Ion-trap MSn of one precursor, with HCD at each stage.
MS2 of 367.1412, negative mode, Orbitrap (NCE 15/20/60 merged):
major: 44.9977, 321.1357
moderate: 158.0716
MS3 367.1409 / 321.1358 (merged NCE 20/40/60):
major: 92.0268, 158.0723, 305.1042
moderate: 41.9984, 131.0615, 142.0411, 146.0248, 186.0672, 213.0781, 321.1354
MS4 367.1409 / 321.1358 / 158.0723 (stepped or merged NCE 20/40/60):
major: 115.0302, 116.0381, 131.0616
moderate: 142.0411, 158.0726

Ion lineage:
C19H19N4O4-, minus CH2O2 gives C18H17N4O2-, minus C9H9NO2 gives C9H8N3-
Which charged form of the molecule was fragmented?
[M+HCOO]-
What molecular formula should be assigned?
C18H18N4O2
Tentative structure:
COc1cccc(C(=O)NCc2ccnc(-c3cnn(C)c3)c2)c1
